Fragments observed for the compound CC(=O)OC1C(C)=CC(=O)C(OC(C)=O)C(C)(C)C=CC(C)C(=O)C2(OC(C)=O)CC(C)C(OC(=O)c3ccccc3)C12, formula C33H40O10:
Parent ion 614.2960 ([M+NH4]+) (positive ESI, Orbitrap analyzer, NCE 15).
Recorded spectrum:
abundant [30-100%] at m/z 355.191, 313.180, 295.170, 285.185.
less abundant [5-30%] at m/z 537.249, 477.227, 407.222, 373.202, 327.196, 267.175, 251.180, 105.033.
